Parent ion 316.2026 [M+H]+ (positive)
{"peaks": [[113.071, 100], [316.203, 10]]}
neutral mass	315.1947
formula	C18H25N3O2
smiles	Cc1nc(NC(=O)NC(Cc2ccccc2)C(C)(C)C)oc1C
instrument	Bruker timsTOF Pro 2
collision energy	20 eV
ccs	176.5
